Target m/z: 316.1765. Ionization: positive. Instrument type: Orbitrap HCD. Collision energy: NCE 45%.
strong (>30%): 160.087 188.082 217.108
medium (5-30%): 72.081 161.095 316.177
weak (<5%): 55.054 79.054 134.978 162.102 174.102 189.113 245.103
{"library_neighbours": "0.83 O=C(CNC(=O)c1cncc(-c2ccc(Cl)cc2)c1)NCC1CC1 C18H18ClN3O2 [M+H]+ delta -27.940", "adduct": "[M+H]+", "neutral_mass": "315.1695", "formula": "C16H21N5O2", "fragments": "217.108 C11H13N4O+, 188.082 C10H10N3O+, 162.102 C9H12N3+, 161.095 C9H11N3+, 160.087 C9H10N3+, 72.081 C4H10N+, 55.054 C4H7+", "smiles": "Cc1cc(C(=O)N2CC(=O)NCC2(C)C)c2c(C)nn(C)c2n1"}
